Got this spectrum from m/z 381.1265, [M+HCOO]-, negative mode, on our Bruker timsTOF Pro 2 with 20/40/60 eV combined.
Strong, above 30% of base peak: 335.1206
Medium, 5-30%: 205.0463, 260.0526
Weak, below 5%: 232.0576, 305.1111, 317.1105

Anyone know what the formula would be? C17H18F2N2O3
Please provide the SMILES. CN(CCO)C(=O)NCc1ccc(Oc2ccccc2F)c(F)c1
